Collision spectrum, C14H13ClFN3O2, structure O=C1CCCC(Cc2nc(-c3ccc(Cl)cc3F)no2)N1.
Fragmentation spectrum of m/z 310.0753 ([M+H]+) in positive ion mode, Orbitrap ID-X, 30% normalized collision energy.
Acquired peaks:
98.0601 999 <C5H8NO+> / 171.0122 218 <C7H5ClFN2+> / 55.0179 53 <C3H3O+> / 70.0651 47 <C4H8N+> / 213.0229 44 <C9H7ClFN2O+> / 43.0179 22 <C2H3O+>
